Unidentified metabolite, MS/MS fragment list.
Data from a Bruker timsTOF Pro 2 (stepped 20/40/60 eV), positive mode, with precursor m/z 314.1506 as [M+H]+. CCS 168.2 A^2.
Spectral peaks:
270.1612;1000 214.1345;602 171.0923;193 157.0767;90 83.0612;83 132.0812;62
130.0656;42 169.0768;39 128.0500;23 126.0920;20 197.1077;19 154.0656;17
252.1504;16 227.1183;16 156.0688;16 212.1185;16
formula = C17H19N3O3
smiles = c12ccccc1cncc2N1CCN(C(=O)C(C)C(=O)O)CC1
name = 3-[4-(isoquinolin-4-yl)piperazin-1-yl]-2-methyl-3-oxopropanoic acid
